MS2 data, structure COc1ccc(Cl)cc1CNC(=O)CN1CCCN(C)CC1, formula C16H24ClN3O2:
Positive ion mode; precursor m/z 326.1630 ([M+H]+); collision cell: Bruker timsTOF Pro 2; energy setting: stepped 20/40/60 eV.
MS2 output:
> 30 %: 127.1235 326.1639
5–30 %: 70.0655 82.0655 84.0812 96.0812 125.0157 155.0261
CCS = 174.7
